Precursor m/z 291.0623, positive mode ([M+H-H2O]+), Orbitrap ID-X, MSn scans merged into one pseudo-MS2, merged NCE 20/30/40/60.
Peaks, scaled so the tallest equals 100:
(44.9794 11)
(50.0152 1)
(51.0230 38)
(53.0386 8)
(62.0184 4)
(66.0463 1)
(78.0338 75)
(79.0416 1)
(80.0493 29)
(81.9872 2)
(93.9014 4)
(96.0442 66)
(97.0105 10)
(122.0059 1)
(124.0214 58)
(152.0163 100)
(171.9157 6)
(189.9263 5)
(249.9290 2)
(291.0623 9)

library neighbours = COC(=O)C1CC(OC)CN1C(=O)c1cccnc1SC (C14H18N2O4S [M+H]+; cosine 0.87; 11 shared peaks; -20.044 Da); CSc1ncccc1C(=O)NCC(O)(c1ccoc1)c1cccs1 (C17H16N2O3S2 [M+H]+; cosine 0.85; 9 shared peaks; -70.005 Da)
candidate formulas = C14H16N2O2S2 (+0.9 ppm), C16H11F3O3 (-1.4 ppm), C7H13F4N4O3P (-1.8 ppm), C13H18ClFO3S (+2.2 ppm), C11H20ClF3S2 (+2.9 ppm); 38 CHNOPSFCl formulas within 5 ppm
formula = C14H16N2O2S2
fragments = 152.0163 C7H6NOS+; 124.0214 C6H6NS+; 97.0105 C5H5S+; 80.0493 C5H6N+; 78.0338 C5H4N+; 44.9794 CHS+
smiles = c1(SC)ncccc1C(=O)NCC(C)(O)c1cccs1
